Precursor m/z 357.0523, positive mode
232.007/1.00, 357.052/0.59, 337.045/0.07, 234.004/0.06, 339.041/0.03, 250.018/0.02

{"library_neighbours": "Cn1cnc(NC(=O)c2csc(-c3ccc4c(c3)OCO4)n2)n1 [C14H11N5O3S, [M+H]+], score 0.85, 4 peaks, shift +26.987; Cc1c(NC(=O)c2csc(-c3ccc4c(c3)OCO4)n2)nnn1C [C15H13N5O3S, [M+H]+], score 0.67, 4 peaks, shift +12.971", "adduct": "[M+H]+", "formula": "C15H11F3N2O3S", "smiles": "O=C(NC1CC1C(F)(F)F)c1csc(-c2ccc3c(c2)OCO3)n1", "instrument": "Bruker timsTOF Pro 2", "collision_energy": "20 eV", "ccs": "179.6"}
